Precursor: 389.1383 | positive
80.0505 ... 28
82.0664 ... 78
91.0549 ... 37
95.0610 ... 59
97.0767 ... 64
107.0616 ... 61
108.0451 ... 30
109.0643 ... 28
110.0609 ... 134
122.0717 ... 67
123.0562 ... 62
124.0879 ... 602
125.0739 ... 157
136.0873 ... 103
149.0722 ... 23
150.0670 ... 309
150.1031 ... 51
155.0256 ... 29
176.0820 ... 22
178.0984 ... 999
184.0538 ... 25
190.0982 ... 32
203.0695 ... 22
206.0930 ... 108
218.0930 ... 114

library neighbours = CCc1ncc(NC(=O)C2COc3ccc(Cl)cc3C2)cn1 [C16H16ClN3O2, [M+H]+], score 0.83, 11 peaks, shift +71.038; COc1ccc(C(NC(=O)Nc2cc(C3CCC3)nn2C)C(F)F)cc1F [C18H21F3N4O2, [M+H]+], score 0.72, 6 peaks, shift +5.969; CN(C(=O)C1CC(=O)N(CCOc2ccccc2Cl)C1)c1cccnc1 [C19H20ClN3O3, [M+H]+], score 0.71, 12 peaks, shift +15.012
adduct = [M+H]+
formula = C19H21ClN4O3
smiles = CCc1ncc(NC(=O)C2CC(=O)N(CCOc3ccccc3Cl)C2)cn1
instrument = Bruker timsTOF Pro 2
collision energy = 60 eV
ccs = 186.8
